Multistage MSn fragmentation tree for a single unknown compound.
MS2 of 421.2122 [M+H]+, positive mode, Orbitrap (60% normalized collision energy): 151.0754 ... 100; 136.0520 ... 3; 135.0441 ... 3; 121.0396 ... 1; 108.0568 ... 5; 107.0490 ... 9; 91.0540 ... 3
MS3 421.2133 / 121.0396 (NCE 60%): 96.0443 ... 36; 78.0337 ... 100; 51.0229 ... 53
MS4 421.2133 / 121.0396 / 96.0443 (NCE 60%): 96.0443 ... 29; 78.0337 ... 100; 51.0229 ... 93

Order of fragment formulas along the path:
C25H29N2O4+, minus C19H24O3 gives C6H5N2O+
Formula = C25H28N2O4
Smiles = COc1ccc(CN(C(=O)c2ccc(OCC(C)C)cc2)c2ccccn2)cc1OC
